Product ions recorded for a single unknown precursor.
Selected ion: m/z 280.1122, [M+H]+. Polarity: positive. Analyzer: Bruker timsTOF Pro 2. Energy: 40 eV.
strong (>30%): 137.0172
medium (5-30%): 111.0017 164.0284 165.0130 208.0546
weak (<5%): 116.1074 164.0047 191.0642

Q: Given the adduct [M+H]+, what is the neutral mass? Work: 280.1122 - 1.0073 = 279.1049 Da.
Filtering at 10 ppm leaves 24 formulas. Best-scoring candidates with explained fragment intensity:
C13H17N3O2S +2.8 ppm, 100%
C12H19ClFNO3 +4.2 ppm, 100%
C11H19FNO4P +4.8 ppm, 100%
C10H15F2N3O4 +6.7 ppm, 100%
Product-ion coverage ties C13H17N3O2S with C10H15F2N3O4; formula assigned as C13H17N3O2S (+2.8 ppm, RDBE 7).
Interpretation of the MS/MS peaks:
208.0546 C9H10N3OS+, loss of C4H8O
165.0130 C7H5N2OS+, loss of C6H13NO
164.0284 C7H6N3S+, loss of C6H12O2
137.0172 C6H5N2S+, loss of C7H13NO2
Observed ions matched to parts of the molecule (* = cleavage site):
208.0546 *CCN(*)C(=O)Cc1cn2ccsc2n1
165.0130 *C(=O)Cc1cn2ccsc2n1
137.0172 *Cc1cn2ccsc2n1
The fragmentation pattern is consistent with CC1(C)COCCN1C(=O)Cc1cn2ccsc2n1, formula C13H17N3O2S.
